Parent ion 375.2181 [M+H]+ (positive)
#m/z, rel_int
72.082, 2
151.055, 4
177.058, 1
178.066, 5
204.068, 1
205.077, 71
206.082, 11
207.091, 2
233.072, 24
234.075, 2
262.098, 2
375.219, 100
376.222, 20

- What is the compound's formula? C23H26N4O
- Identify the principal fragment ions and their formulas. 233.072 C15H9N2O+, 205.077 C14H9N2+
- What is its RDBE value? 13
- Predicted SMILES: CCN(C)CC1CCN(C(=O)c2cc(-c3ccncc3)nc3ccccc23)C1
- Instrument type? Bruker timsTOF Pro 2
- Collision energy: 20/40/60 eV combined
- Collision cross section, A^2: 197.2
